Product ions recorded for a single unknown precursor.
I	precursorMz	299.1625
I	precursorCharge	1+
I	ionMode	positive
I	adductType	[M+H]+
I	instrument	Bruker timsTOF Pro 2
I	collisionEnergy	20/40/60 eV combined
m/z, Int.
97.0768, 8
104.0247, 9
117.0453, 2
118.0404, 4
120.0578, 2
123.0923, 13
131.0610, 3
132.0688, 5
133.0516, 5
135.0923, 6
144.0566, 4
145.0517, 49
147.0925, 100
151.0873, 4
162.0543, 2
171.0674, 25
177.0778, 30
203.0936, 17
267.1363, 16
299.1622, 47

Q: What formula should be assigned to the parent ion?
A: C15H19N6O+
Q: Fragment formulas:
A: 203.0936 C10H11N4O+; 177.0778 C8H9N4O+; 171.0674 C9H7N4+; 147.0925 C9H11N2+; 145.0517 C7H5N4+
Q: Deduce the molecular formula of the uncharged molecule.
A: C15H18N6O
Q: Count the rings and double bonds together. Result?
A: 10
Q: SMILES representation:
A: COC1CC(c2nc(C)c(C)[nH]2)N(c2nccc(C#N)n2)C1
